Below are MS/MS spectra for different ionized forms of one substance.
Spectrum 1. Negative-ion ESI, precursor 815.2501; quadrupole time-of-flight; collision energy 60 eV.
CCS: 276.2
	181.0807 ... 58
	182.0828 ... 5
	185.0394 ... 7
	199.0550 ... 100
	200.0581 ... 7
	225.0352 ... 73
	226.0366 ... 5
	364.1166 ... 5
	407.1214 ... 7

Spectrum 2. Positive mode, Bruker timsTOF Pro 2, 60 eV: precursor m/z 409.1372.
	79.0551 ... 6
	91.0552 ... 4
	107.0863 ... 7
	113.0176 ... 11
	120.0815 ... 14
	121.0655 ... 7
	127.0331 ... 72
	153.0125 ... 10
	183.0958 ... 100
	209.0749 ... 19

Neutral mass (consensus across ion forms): 408.1287 from 815.2501 as [2M-H]-; 408.1299 from 409.1372 as [M+H]+
What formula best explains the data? C18H24N4O3S2
What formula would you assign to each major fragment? from the [M+H]+ precursor, 209.0749 C10H13N2OS+; 183.0958 C9H15N2S+; 127.0331 C5H7N2S+; 120.0815 C8H10N+; 113.0176 C4H5N2S+
SMILES: CCC1CCc2nc(NC(=O)NCc3ccc(S(N)(=O)=O)cc3C)sc2C1
